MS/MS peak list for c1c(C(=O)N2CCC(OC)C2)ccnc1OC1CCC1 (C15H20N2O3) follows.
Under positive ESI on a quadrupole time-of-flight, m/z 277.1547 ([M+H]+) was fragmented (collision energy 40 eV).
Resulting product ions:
> 30 %	94.029,122.024
5–30 %	96.045,100.039,191.082,223.108
≤ 5 %	66.034,68.050,124.040,128.071,173.072
CCS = 169.8
